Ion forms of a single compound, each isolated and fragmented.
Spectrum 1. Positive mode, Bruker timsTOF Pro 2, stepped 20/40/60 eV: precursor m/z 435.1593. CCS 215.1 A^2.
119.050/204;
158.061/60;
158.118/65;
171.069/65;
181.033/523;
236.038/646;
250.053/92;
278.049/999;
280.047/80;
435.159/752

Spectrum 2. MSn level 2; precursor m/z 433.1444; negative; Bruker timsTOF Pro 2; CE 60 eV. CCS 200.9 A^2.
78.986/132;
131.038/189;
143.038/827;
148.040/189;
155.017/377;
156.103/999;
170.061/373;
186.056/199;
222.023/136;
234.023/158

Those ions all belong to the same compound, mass 434.1520 from 435.1593 as [M+H]+, 434.1517 from 433.1444 as [M-H]-.
{"formula": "C21H26N2O6S", "fragments": "from the [M+H]+ precursor, 278.049 C13H12NO4S+, 250.053 C12H12NO3S+, 236.038 C11H10NO3S+, 158.118 C8H16NO2+, 119.050 C8H7O+", "smiles": "O=C(O)CCC1CCCN(C(=O)CCc2ncc(-c3ccc(S(C)(=O)=O)cc3)o2)C1"}
